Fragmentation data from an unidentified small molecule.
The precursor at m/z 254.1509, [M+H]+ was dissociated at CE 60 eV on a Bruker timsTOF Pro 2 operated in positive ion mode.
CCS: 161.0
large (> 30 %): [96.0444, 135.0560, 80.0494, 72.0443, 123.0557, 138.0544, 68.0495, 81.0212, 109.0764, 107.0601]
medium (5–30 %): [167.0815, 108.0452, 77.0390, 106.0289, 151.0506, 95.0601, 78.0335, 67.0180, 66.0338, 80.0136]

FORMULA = C12H19N3O3
NAME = methyl 3,5-dimethyl-1-{[(propan-2-yl)carbamoyl]methyl}-1H-pyrazole-4-carboxylate
SMILES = n1c(C)c(C(=O)OC)c(C)n1CC(=O)NC(C)C
